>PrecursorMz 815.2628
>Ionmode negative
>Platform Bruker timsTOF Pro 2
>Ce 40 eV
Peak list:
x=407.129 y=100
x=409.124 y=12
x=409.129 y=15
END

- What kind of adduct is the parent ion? [2M-H]-
- Exact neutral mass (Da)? 408.1353
- Which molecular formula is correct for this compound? C22H21ClN4O2
